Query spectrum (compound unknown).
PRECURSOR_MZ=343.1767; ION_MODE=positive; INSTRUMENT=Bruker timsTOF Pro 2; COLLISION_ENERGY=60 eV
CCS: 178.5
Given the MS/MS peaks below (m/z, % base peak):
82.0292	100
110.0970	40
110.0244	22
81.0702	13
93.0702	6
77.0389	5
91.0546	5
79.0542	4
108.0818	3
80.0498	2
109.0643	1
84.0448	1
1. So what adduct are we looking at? [M+H]+
2. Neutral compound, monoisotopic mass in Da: 342.1692
3. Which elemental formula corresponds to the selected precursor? C18H23N4O3+
4. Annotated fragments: 110.0970 C7H12N+; 110.0244 C5H4NO2+; 82.0292 C4H4NO+
5. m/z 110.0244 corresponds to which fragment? C5H4NO2+
6. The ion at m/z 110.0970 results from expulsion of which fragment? C11H11N3O3
7. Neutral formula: C18H22N4O3
8. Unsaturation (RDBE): 10
9. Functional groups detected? amide, pyrrolidine
10. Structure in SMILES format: Cc1nocc1C(=O)N1CC2CCCC2(c2nc(CC3CC3)no2)C1
